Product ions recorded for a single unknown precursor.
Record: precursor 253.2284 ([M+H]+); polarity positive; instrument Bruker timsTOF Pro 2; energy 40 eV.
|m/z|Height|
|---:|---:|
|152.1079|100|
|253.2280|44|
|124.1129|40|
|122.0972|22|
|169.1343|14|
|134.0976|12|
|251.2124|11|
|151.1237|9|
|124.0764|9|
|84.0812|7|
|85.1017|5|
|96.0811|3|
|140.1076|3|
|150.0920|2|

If [M+H]+ is correct, the neutral compound is 253.2284 - 1.0073 = 252.2211 Da.
For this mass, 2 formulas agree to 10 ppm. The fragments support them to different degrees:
C15H28N2O +3.8 ppm, 94%
C8H25FN8 +9.9 ppm, 16%
With C15H28N2O, the peak at m/z 152.1079 becomes C9H14NO+; with C8H25FN8 it stays unassigned.
On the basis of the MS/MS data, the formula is C15H28N2O (+3.8 ppm; 3 rings and double bonds).
Formulas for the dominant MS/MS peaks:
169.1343 C9H17N2O+, loss of C6H12
152.1079 C9H14NO+, loss of C6H15N
134.0976 C9H12N+, loss of C6H17NO
124.1129 C8H14N+, loss of C7H15NO
122.0972 C8H12N+, loss of C7H17NO
Output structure CC(NC(=O)C1CC2CCCCN2C1)C(C)(C)C, formula C15H28N2O.
